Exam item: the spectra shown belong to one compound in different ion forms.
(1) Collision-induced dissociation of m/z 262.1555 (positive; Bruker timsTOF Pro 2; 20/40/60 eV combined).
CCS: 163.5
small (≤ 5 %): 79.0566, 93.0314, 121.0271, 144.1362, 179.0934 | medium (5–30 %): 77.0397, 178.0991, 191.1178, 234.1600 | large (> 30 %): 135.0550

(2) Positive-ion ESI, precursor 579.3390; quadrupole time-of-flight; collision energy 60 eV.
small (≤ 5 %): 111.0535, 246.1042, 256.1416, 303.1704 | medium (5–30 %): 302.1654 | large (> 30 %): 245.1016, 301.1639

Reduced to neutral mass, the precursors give 278.1748 from 262.1555 as [M+H-NH3]+; 278.1749 from 579.3390 as [2M+Na]+.
{"formula": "C14H22N4O2", "fragments": "from the [2M+Na]+ precursor, 301.1639 C14H22N4NaO2+, 256.1416 C13H19N3NaO+, 245.1016 C10H14N4NaO2+", "smiles": "CC(NC(=O)c1cc(C2CC2)nn1C(C)(C)C)C(N)=O"}
